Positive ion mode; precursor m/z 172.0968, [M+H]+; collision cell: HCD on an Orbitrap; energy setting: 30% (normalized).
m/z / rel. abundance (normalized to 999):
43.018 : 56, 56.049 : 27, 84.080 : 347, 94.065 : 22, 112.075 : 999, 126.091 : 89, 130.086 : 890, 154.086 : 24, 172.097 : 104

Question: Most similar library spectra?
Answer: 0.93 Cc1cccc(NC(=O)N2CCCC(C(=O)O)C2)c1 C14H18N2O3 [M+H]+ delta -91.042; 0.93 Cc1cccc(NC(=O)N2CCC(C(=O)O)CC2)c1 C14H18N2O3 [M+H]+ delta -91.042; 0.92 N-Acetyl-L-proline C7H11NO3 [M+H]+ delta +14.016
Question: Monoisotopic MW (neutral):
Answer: 171.0895
Question: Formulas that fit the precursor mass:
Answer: C8H13NO3 (-0.1 ppm)
Question: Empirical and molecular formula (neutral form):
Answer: C8H13NO3
Question: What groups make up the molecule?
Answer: carboxylic acid; amide; piperidine
Question: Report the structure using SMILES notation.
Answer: CC(=O)N1CCC(C(=O)O)CC1
